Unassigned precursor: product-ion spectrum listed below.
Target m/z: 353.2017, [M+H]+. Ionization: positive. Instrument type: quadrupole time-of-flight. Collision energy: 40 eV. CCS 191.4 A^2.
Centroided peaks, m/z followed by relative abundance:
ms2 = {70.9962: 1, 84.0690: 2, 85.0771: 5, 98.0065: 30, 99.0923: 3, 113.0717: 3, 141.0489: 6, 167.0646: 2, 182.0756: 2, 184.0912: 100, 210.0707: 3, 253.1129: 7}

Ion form [M+H]+; neutral M computed as 353.2017 - 1.0073 = 352.1944.
35 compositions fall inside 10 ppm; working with C17H28N4O2S (+3.2 ppm; RDBE 6).
Breaking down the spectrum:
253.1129 C11H17N4OS+, loss of C6H12O
184.0912 C8H14N3S+, loss of C9H15NO2
141.0489 C6H9N2S+, loss of C11H20N2O2
99.0923 C5H11N2+, loss of C12H18N2O2S
98.0065 C4H4NS+, loss of C13H25N3O2
85.0771 C4H9N2+, loss of C13H20N2O2S
Annotated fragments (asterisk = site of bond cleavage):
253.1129 *CCNC(=O)N1CCN(Cc2cscn2)CC1
184.0912 *N1CCN(Cc2cscn2)CC1
99.0923 *CN1CCN(*)CC1
98.0065 *Cc1cscn1
Best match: N-[2-(cyclohexyloxy)ethyl]-4-[(1,3-thiazol-4-yl)methyl]piperazine-1-carboxamide (C17H28N4O2S), SMILES O=C(NCCOC1CCCCC1)N1CCN(Cc2cscn2)CC1
